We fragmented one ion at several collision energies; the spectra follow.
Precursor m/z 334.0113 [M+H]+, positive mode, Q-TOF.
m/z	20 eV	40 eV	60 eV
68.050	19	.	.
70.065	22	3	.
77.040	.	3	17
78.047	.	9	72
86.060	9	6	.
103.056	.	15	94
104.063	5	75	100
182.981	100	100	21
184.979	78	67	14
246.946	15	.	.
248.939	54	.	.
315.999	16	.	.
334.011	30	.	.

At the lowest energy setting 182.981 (C8H8Br+) is the base peak; at the highest, 104.063 (C8H8+) is.
Identify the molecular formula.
C12H16BrNO3S
Putative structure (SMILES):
Cc1cc(Br)cc(C)c1S(=O)(=O)N1CCC(O)C1
